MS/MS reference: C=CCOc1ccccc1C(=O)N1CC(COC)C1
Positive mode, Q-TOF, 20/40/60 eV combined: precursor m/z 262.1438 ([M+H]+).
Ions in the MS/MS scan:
77.040:13[C6H5+] 79.055:7[C6H7+] 85.066:9[C5H9O+] 91.055:7[C7H7+] 93.034:13[C6H5O+] 102.092:20[C5H12NO+] 105.070:15[C8H9+] 115.055:10[C9H7+] 121.029:79[C7H5O2+] 128.071:38[C6H10NO2+] 133.029:19[C8H5O2+] 133.065:11[C9H9O+] 142.123:13 161.060:100[C10H9O2+] 221.105:17[C12H15NO3+] 262.144:27[C15H20NO3+]
